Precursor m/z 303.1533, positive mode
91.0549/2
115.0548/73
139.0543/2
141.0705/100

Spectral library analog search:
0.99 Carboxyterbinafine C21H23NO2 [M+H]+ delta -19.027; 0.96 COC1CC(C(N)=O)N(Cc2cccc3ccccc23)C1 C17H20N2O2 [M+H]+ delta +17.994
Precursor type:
[M+H]+
Which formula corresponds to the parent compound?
C17H22N2OS
Annotate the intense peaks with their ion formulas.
141.0705 C11H9+
From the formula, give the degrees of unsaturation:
8
In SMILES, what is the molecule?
CSCCC(N)C(=O)N(C)Cc1cccc2ccccc12
MS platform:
Bruker timsTOF Pro 2
CE:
60 eV
Collision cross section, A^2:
172.6
